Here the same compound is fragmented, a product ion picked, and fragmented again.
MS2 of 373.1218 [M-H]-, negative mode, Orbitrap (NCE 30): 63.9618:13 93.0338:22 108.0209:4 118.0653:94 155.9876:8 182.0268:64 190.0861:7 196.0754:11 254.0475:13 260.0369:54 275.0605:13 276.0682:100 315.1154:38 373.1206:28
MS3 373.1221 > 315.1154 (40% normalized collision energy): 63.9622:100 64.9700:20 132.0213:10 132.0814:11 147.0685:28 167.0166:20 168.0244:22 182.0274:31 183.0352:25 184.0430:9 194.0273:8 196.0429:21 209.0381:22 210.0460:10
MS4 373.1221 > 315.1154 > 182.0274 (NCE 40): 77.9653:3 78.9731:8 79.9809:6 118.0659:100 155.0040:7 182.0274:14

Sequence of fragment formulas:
C19H21N2O4S- -(C2H2O2)-> C17H19N2O2S- -(C9H11N)-> C8H8NO2S-
{"formula": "C19H22N2O4S", "smiles": "CC(NS(=O)(=O)c1ccc(OCC(=O)NC2CC2)cc1)c1ccccc1"}
